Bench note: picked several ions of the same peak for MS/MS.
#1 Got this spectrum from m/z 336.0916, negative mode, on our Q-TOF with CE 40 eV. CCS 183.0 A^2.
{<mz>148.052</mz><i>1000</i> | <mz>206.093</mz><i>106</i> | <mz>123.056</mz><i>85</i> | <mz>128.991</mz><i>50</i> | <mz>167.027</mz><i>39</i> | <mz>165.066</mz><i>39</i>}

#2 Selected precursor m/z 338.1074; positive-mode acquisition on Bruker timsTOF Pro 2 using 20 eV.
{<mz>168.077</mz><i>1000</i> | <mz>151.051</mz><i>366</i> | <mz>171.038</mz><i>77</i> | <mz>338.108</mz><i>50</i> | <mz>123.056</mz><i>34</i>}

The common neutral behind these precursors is 337.0989 from 336.0916 as [M-H]-, 337.1001 from 338.1074 as [M+H]+.
1. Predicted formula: C16H17ClFN3O2
2. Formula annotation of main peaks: from the [M-H]- precursor, 206.093 C10H12N3O2-, 148.052 C7H6N3O-, 128.991 C6H3ClF-, 123.056 C6H7N2O-
3. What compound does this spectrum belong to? N-[2-(3-chloro-2-fluorophenyl)propan-2-yl]-5,6-dimethyl-3-oxo-3,4-dihydropyrazine-2-carboxamide
4. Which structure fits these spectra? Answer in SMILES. n1c(C)c(C)[nH]c(=O)c1C(=O)NC(C)(C)c1cccc(Cl)c1F
